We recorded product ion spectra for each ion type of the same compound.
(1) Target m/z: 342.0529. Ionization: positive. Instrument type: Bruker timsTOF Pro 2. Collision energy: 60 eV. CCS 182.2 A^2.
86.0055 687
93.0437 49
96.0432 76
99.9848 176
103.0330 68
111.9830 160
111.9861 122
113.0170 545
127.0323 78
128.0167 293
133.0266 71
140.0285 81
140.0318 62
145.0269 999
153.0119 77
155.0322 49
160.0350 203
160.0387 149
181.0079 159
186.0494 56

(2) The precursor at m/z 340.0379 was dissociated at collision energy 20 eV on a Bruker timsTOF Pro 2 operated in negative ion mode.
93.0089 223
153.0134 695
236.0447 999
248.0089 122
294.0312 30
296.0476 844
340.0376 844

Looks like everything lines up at 341.0456 from 342.0529 as [M+H]+, 341.0452 from 340.0379 as [M-H]- neutral.
Question: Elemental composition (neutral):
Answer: C14H10F3N3O2S
Question: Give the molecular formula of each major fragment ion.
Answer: from the [M+H]+ precursor, 153.0119 C6H5N2OS+; 145.0269 C7H4F3+; 127.0323 C5H7N2S+; 113.0170 C4H5N2S+; 93.0437 C5H5N2+
Question: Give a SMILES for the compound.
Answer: O=C(Nc1cccc(C(F)(F)F)c1)c1cnc2n(c1=O)CCS2
